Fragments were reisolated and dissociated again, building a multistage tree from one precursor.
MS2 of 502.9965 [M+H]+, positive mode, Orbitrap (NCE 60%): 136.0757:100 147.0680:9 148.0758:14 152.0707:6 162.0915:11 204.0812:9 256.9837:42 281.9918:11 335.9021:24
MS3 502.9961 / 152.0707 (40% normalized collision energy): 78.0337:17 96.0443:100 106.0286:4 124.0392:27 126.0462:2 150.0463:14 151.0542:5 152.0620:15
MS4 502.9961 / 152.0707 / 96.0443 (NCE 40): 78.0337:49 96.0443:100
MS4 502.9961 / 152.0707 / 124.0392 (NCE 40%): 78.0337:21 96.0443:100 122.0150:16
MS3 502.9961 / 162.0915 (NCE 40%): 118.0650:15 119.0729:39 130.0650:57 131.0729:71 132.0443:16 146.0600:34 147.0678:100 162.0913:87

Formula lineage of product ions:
C22H21Br2N2O2+, minus C14H11Br2N gives C8H10NO2+, minus C3H4O gives C5H6NO+
C22H21Br2N2O2+, minus C14H11Br2N gives C8H10NO2+, minus C2H4 gives C6H6NO2+
C22H21Br2N2O2+, minus C12H9Br2NO gives C10H12NO+
FORMULA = C22H20Br2N2O2
SMILES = COc1cccc(NCC(O)Cn2c3ccc(Br)cc3c3cc(Br)ccc32)c1
NAME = P7C3-OMe
